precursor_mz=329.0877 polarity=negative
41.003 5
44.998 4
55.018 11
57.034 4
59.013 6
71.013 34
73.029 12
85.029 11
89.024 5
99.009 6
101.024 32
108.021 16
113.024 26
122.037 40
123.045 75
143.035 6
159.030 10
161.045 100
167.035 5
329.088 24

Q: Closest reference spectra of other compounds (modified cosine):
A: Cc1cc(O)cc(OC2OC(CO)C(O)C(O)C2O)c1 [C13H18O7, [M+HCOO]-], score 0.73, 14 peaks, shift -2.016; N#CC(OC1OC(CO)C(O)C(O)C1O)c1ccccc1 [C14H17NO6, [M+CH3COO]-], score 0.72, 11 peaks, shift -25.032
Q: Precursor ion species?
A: [M-H]-
Q: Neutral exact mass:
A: 330.0951
Q: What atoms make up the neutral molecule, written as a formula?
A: C14H18O9
Q: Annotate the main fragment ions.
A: 161.045 C6H9O5-, 123.045 C7H7O2-, 122.037 C7H6O2-, 113.024 C5H5O3-, 108.021 C6H4O2-, 101.024 C4H5O3-, 73.029 C3H5O2-, 71.013 C3H3O2-
Q: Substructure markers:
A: 113.024 = hexuronic-acid or hexose ring fragment
Q: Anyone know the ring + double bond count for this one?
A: 6
Q: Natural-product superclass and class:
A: Shikimates and Phenylpropanoids / Phenolic acids (C6-C1) / Simple phenolic acids
Q: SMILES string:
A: O=C(O)Cc1cc(O)ccc1OC1OC(CO)C(O)C(O)C1O
Q: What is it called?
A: Phaseoloidin
Q: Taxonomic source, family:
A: Fabaceae
Q: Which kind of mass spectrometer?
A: Orbitrap ID-X
Q: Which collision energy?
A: NCE 15/20/60 merged
